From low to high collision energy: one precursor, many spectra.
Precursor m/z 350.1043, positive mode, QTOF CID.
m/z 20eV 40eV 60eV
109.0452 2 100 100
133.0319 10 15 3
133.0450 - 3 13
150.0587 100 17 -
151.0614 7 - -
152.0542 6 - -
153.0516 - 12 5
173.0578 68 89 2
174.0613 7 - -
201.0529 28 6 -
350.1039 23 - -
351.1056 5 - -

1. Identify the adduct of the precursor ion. [M+H]+
2. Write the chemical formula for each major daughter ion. 201.0529 C10H8F3O+, 173.0578 C9H8F3+, 153.0516 C9H7F2+, 150.0587 C5H12NO2S+, 133.0450 C9H6F+, 133.0319 C5H9O2S+
3. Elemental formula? C15H18F3NO3S
4. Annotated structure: FC(F)(F)C(CC(=O)NC1(C)CCS(=O)(=O)C1)c1ccccc1
